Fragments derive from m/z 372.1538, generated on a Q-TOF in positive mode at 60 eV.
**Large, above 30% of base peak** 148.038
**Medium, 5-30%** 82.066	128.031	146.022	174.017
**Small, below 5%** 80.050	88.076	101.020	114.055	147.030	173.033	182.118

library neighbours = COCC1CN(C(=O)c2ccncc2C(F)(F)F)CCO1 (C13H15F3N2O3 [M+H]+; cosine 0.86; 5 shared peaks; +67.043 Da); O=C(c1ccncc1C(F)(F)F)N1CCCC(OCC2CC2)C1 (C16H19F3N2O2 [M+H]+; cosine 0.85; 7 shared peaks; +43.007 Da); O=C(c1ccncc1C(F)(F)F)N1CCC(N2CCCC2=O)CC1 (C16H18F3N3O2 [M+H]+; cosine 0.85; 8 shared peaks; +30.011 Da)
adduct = [M+H]+
candidate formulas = C17H20F3N3O3 (+2.3 ppm), C11H22F5N3O5 (-3.9 ppm), C15H28ClFNO4P (+9.9 ppm); 80 CHNOPSFCl formulas within 10 ppm
formula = C17H20F3N3O3
rdbe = 8
smiles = O=C(c1ccncc1C(F)(F)F)N1CCC(C(=O)N2CCOCC2)CC1
